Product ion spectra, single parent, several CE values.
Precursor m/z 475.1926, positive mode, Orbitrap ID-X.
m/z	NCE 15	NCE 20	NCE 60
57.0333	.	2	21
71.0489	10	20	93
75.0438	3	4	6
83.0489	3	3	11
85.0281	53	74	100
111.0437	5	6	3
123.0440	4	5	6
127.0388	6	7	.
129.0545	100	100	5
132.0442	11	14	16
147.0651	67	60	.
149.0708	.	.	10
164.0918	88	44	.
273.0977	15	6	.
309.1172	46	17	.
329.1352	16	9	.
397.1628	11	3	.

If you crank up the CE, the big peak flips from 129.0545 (C6H9O3+) to 85.0281 (C4H5O2+).
Question: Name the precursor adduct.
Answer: [M+NH4]+
Question: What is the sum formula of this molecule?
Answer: C20H27NO11
Question: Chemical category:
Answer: Carbohydrates and carbohydrate conjugates
Question: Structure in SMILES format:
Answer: CC1OC(OC2C(OC(C#N)c3ccc(O)cc3)OC(CO)C(O)C2O)C(O)C(O)C1O
